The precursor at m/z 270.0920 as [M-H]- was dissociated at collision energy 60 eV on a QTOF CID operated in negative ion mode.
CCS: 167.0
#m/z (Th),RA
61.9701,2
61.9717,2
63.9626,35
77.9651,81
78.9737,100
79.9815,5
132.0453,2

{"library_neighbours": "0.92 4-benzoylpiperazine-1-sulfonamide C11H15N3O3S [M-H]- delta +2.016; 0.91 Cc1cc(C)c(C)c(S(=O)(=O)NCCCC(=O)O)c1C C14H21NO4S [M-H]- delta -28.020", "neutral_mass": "271.0991", "formula": "C11H17N3O3S", "smiles": "COc1cccc(N2CCN(S(N)(=O)=O)CC2)c1"}
